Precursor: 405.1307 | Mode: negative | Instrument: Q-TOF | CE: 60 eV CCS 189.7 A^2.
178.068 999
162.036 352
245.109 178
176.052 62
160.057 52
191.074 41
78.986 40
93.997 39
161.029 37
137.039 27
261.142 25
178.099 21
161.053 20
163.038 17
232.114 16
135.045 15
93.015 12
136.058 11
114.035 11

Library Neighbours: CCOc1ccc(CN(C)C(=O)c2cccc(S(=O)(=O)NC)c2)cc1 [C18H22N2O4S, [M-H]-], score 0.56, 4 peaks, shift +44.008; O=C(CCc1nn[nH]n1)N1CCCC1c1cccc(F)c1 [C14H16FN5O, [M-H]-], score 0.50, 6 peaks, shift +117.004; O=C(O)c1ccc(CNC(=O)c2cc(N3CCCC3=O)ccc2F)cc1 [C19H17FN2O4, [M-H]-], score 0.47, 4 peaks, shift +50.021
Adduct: [M+HCOO]-
Candidate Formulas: C16H22F2N2O3S (+1.6 ppm), C16H25O7P (-3.6 ppm), C10H23F2N6O2PS (+4.5 ppm), C14H22ClFN6S (+7.2 ppm), C21H22ClFO2 (+9.1 ppm); 96 CHNOPSFCl formulas within 10 ppm
Formula: C16H22F2N2O3S
Precursor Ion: C17H23F2N2O5S-
Fragments: 245.109 C14H14FN2O-, 178.068 C10H9FNO-, 176.052 C10H7FNO-, 162.036 C9H5FNO-, 160.057 C10H7FN-, 93.997 CH4NO2S-, 78.986 CH3O2S-
Smiles: CC(CC(=O)NC1CCCN(S(C)(=O)=O)C1)c1ccc(F)cc1F
Name: 3-(2,4-difluorophenyl)-N-(1-methanesulfonylpiperidin-3-yl)butanamide
